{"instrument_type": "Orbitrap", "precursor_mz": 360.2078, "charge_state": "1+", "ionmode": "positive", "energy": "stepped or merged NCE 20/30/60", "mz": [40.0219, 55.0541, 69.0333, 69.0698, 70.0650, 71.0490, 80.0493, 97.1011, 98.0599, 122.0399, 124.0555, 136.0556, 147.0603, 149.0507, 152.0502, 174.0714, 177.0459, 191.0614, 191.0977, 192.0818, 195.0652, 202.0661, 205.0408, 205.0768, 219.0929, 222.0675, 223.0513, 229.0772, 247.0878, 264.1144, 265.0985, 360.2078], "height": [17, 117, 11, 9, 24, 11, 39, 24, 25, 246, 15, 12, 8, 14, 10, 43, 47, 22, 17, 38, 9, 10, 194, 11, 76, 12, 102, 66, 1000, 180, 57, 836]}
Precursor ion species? [M+H]+. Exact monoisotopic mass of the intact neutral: 359.2009. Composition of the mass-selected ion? C20H27FN3O2+. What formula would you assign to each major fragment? 265.0985 C16H13N2O2+; 264.1144 C13H15FN3O2+; 247.0878 C13H12FN2O2+; 229.0772 C13H10FN2O+; 223.0513 C13H7N2O2+; 219.0929 C12H12FN2O+; 205.0408 C10H6FN2O2+; 55.0541 C4H7+. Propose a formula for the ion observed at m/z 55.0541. C4H7+. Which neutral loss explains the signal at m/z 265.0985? C4H14FN. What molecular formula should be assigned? C20H26FN3O2. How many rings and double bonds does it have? 9. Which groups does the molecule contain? amide; benzene ring; pyrazole; aryl fluoride. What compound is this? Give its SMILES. c1c(OCCC)c(C(=O)NC2CCCCC2C)nn1-c1ccc(F)cc1.
